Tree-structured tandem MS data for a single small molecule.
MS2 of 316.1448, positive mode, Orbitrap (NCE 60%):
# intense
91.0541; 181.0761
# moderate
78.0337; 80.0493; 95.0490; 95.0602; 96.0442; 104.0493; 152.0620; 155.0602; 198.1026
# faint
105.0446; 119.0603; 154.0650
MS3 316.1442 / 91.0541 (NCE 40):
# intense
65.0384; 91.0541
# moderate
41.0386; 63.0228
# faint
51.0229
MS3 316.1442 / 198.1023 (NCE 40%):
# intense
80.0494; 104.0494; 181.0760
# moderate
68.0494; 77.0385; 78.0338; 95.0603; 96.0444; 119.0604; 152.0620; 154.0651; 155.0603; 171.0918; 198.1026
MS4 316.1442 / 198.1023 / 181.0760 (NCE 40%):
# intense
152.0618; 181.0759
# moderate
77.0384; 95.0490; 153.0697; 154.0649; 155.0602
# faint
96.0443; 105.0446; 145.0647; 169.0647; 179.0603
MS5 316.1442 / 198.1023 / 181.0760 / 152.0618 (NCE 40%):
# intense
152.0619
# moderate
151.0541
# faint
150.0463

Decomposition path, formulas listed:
C20H18N3O+, minus C13H11N3O gives C7H7+
C20H18N3O+, minus C8H6O gives C12H12N3+, minus H3N gives C12H9N2+, minus HN2 gives C12H8+
1. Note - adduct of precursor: [M+H]+
2. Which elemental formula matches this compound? C20H17N3O
3. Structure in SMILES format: c1ccccc1C(=NNC(=O)Cc1ccccc1)c1cccnc1
